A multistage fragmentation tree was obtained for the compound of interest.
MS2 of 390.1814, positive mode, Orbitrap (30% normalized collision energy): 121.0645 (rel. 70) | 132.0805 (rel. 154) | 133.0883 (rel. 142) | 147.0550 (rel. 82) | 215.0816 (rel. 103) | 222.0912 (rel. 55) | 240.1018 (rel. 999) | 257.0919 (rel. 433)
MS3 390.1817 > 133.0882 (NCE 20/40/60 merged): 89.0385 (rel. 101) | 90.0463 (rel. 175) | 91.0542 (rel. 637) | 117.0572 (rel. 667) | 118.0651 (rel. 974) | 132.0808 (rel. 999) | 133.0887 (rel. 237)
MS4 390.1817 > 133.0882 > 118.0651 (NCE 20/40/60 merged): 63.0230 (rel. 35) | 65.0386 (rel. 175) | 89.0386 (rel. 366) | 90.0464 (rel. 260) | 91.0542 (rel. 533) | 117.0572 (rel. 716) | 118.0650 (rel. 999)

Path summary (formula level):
C23H24N3O3+ -(C14H13N2O3)-> C9H11N+ -(CH3)-> C8H8N+
1. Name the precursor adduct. [M+H]+
2. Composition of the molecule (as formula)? C23H23N3O3
3. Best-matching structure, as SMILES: CC(=O)Nc1ccc(NC(=O)c2ccoc2CN2c3ccccc3CC2C)cc1
